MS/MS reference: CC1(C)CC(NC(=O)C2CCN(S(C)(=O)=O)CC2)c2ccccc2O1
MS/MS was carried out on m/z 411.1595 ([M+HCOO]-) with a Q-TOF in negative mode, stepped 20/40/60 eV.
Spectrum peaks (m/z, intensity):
mz=93.0344 | rel=3 | ann=C6H5O-
mz=93.9970 | rel=10 | ann=CH4NO2S-
mz=118.0300 | rel=5 | ann=C7H4NO-
mz=120.0463 | rel=24 | ann=C7H6NO-
mz=205.0663 | rel=2
mz=231.1130 | rel=3 | ann=C13H15N2O2-
mz=287.1769 | rel=4 | ann=C17H23N2O2-
mz=309.0932 | rel=18 | ann=C14H17N2O4S-
mz=365.1550 | rel=100 | ann=C18H25N2O4S-
CCS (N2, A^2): 202.1
